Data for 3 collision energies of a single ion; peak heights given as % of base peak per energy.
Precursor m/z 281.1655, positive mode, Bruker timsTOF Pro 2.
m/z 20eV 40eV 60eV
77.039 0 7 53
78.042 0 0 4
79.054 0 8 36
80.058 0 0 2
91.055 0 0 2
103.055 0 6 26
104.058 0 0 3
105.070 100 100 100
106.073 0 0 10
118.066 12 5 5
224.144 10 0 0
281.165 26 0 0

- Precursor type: [M+H-CH3OH]+
- Interpreted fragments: 118.066 C8H8N+; 105.070 C8H9+; 103.055 C8H7+; 79.054 C6H7+; 77.039 C6H5+
- Suggest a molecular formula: C19H24N2O2
- Identify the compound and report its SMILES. COCc1ccccc1CNC(=O)N(C)Cc1ccccc1C
